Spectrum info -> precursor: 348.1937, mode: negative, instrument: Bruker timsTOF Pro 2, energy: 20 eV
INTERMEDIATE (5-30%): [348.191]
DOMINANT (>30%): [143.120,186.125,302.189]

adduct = [M+HCOO]-
formula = C17H25N3O2
precursor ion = C18H26N3O4-
fragments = 302.189 C17H24N3O2-; 186.125 C8H16N3O2-; 143.120 C7H15N2O-
groups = amide, urea, benzene ring
smiles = C(=O)(NCCNC(=O)NC1Cc2ccccc2C1)C(C)(C)C
